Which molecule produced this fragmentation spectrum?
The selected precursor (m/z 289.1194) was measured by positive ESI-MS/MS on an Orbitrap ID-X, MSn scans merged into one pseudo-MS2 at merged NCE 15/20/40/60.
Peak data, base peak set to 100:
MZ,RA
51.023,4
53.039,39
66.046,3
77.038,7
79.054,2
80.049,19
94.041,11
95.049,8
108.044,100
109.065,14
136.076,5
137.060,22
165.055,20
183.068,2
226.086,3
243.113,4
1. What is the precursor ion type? [M+H]+
2. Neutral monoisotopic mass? 288.1110
3. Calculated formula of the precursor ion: C15H17N2O4+
4. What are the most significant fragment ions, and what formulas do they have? 165.055 C9H9O3+, 137.060 C8H9O2+, 109.065 C7H9O+, 108.044 C6H6NO+, 95.049 C6H7O+, 94.041 C6H6O+, 80.049 C5H6N+, 77.038 C6H5+
5. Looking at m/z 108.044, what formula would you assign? C6H6NO+
6. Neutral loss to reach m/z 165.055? C6H8N2O
7. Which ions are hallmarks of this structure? 77.038 = phenyl
8. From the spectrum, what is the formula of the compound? C15H16N2O4
9. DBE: 9
10. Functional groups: carboxylic acid, amide, methoxy, benzene ring
11. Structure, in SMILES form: COc1ccc(C(NC(=O)c2c[nH]cc2C)C(=O)O)cc1
